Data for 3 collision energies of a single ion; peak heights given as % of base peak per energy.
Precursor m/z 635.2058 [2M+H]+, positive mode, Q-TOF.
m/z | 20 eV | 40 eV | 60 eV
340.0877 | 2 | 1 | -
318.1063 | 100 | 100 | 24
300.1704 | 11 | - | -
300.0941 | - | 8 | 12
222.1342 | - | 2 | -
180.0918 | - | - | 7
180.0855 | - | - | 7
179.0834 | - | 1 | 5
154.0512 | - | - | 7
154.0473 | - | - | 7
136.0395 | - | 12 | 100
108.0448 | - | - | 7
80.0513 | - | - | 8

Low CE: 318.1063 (C13H15F3N3O3+) most intense. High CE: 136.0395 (C7H6NO2+) most intense.
Q: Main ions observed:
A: 318.1063 C13H15F3N3O3+; 136.0395 C7H6NO2+
Q: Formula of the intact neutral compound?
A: C13H14F3N3O3
Q: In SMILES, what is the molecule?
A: c1(C)cncc(C(=O)NC2CCN(CC(F)(F)F)C2=O)c1O
